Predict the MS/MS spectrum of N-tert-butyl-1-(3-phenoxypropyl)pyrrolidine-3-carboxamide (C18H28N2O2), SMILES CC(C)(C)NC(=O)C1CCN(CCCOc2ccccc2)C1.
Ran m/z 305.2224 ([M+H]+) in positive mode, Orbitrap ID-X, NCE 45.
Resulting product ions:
abundant: [84.080 [C5H10N+] 112.075 [C6H10NO+] 138.091 [C8H12NO+] 232.133 [C14H18NO2+] 249.160 [C14H21N2O2+]]
less abundant: [57.070 [C4H9+] 107.049 [C7H7O+] 109.076 [C6H9N2+] 110.096 [C7H12N+] 127.086 [C6H11N2O+] 135.080 [C9H11O+] 137.107 [C8H13N2+] 155.117 [C8H15N2O+] 183.149 [C10H19N2O+] 231.149 [C14H19N2O+] 305.222 [C18H29N2O2+]]
